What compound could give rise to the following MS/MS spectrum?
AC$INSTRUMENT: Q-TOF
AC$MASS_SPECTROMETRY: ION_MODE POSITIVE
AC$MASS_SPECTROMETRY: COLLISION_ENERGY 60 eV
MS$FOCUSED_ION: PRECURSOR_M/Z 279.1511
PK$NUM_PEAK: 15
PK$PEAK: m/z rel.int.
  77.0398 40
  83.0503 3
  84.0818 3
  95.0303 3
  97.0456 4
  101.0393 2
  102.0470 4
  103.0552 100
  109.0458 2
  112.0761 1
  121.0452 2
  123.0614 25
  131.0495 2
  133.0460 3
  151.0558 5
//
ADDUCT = [M+H]+
PRECURSOR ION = C15H20FN2O2+
FORMULA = C15H19FN2O2
RDBE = 7
SMILES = CC1CNCC1C(=O)NC1CCOc2c(F)cccc21
